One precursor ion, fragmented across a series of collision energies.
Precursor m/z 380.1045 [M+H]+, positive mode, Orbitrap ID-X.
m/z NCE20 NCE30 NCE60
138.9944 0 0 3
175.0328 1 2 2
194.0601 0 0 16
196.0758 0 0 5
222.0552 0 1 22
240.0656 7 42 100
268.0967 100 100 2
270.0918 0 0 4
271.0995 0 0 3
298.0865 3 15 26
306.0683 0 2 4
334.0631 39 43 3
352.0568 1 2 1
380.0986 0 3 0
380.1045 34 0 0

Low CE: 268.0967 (C16H14NO3+) most intense. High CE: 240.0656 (C14H10NO3+) most intense.
- Top-ranked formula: C22H18ClNO3
- Resolved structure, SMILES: CCOC(=O)C1=C(C)NC2=C(C(=O)c3ccccc32)C1c1cccc(Cl)c1
